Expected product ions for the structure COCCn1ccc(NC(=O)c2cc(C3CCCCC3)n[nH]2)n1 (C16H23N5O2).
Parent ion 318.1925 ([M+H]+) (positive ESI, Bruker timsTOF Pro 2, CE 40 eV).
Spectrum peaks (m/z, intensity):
ms2 = [(110.0719,3,"C5H8N3+"),(142.0980,8,"C6H12N3O+"),(177.1029,100,"C10H13N2O+"),(300.1828,24,"C16H22N5O+")]
